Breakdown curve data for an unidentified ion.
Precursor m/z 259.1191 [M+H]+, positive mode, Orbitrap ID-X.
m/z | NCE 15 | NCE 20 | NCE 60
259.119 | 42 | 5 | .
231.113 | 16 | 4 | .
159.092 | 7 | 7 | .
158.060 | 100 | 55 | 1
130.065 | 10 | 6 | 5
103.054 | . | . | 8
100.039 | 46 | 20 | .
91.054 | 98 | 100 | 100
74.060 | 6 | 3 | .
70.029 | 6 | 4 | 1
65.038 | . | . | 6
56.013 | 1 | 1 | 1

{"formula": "C13H14N4O2", "smiles": "O=C(c1cn(Cc2ccccc2)nn1)N1CC(O)C1"}
